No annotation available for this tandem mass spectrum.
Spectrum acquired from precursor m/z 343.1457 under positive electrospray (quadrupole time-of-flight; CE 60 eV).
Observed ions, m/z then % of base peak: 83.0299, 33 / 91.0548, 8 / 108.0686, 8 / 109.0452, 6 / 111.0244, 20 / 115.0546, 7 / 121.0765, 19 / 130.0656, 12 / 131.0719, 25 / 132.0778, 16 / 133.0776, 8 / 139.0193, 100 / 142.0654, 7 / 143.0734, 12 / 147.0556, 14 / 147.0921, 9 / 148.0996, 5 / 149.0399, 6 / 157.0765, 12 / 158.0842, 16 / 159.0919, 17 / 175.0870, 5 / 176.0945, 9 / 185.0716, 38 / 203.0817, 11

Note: [M+H]+ assumed; M = 343.1457 - 1.0073 = 342.1384 Da.
64 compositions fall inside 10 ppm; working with C19H19FN2O3 (+1.3 ppm; RDBE 11).
Interpreting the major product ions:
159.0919 C10H11N2+, loss of C9H9FO3
139.0193 C7H4FO2+, loss of C12H16N2O
121.0765 C7H9N2+, loss of C12H11FO3
111.0244 C6H4FO+, loss of C13H16N2O2
83.0299 C5H4F+, loss of C14H16N2O3
Interpreted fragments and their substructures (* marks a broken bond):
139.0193 *Oc1c(F)cccc1C(*)=O
111.0244 *Oc1c(*)cccc1F
This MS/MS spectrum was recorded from CCOc1c(F)cccc1C(=O)Nc1ccc2c(c1)CCCC(=O)N2, which has the formula C19H19FN2O3.
